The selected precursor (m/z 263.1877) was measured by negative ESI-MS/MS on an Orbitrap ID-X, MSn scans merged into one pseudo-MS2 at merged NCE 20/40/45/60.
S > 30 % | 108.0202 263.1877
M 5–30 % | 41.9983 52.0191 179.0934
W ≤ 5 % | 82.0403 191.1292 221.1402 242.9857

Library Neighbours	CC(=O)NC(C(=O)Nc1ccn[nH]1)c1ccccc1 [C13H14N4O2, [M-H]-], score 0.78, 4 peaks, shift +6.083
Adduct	[M-H]-
Formula	C14H24N4O
Diagnostic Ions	41.9983 = cyanate
Smiles	CC(C)CC(C)n1nccc1NC(=O)N1CC(C)C1
